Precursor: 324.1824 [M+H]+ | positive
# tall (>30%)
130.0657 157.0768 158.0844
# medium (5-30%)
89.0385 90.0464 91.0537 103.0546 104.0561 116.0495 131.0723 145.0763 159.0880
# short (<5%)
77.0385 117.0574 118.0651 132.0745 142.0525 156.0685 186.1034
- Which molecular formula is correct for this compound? C18H21N5O
- Precursor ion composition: C18H22N5O+
- Assign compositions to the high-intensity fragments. 158.0844 C10H10N2+, 157.0768 C10H9N2+, 130.0657 C9H8N+, 103.0546 C8H7+, 90.0464 C7H6+
- Peaks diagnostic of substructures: 77.0385 = phenyl
- Molecular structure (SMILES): Cc1noc(C2CCCN(Cc3ccc(-n4ccnc4)cc3)C2)n1
- What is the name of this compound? 1-{[4-(1H-imidazol-1-yl)phenyl]methyl}-3-(3-methyl-1,2,4-oxadiazol-5-yl)piperidine
- Instrument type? Bruker timsTOF Pro 2
- Which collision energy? 60 eV
- Collision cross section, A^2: 178.1
